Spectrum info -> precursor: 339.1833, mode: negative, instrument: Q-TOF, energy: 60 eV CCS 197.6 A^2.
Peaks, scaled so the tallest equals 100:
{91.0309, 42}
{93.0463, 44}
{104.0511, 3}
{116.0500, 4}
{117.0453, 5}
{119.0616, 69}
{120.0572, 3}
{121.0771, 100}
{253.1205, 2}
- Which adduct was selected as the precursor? [M-H]-
- MolecularFormula: C19H24N4O2
- Exercise: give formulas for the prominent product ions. 121.0771 C7H9N2-, 119.0616 C7H7N2-, 117.0453 C7H5N2-, 116.0500 C8H6N-, 93.0463 C5H5N2-, 91.0309 C5H3N2-
- Total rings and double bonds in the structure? 10
- What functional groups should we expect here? amide; tertiary amine; benzene ring; morpholine; pyrazole
- Annotated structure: O=C(Nc1ccc(CN2CCOCC2)cc1)c1[nH]nc2c1CCCC2
